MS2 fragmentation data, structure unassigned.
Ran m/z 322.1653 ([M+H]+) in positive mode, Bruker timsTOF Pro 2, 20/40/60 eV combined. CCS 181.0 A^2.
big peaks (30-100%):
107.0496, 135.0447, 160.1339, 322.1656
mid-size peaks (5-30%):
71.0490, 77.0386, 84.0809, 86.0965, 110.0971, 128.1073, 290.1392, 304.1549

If [M+H]+ is correct, the neutral compound is 322.1653 - 1.0073 = 321.1580 Da.
Formula: C17H23NO5, +1.2 ppm, RDBE 7 (one of 27 candidates at 10 ppm).
Working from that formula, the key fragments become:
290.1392 C16H20NO4+, loss of methanol (CH4O)
160.1339 C8H18NO2+, loss of C9H6O3
135.0447 C8H7O2+, loss of C9H17NO3
107.0496 C7H7O+, loss of C10H17NO4
84.0809 C5H10N+, loss of C12H14O5
Assigned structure COCC1CN(C(=O)Cc2ccc(C(=O)O)cc2)CC(C)(C)O1; molecular formula C17H23NO5.
